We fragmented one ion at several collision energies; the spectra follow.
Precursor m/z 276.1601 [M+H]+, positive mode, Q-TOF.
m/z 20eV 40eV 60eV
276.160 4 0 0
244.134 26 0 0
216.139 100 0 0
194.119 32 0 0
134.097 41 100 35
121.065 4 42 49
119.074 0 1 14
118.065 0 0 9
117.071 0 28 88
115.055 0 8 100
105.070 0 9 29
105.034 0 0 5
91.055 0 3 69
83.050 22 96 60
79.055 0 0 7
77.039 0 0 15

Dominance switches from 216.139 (C14H18NO+) to 115.055 (C9H7+) across the collision energy range.
FRAGMENTS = 244.134 C15H18NO2+; 216.139 C14H18NO+; 194.119 C11H16NO2+; 134.097 C9H12N+; 121.065 C8H9O+; 119.074 C8H9N+; 117.071 C9H9+; 115.055 C9H7+
FORMULA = C16H21NO3
SMILES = COC(=O)C(C)(CNC(=O)C1CC1C)c1ccccc1
NAME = methyl 2-methyl-3-[(2-methylcyclopropyl)formamido]-2-phenylpropanoate
